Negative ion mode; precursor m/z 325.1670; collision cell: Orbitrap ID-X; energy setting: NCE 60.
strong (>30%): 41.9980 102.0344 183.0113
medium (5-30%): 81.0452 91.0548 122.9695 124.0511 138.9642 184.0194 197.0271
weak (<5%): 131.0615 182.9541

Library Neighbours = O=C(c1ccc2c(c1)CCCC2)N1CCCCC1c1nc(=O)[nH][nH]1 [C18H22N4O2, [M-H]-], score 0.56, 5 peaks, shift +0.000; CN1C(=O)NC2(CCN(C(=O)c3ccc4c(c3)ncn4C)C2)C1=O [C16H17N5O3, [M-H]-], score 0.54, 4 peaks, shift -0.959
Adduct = [M-H]-
Formula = C18H22N4O2
Precursor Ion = C18H21N4O2-
Fragments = 124.0511 C5H6N3O-; 102.0344 C7H4N-; 91.0548 C7H7-; 81.0452 C4H5N2-; 41.9980 CNO-
Groups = amide; benzene ring; piperidine; pyrazole
Smiles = Cc1cc(C(=O)N2CCC(NC(=O)c3ccccc3C)CC2)n[nH]1
